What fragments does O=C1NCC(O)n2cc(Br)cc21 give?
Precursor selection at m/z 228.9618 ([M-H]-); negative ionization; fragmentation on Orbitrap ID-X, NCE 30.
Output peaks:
(143.9456, 1.00), (228.9624, 0.64), (78.9188, 0.40), (210.9518, 0.34), (200.9674, 0.31), (84.0090, 0.23), (198.9517, 0.13), (41.9983, 0.04), (168.9411, 0.02)
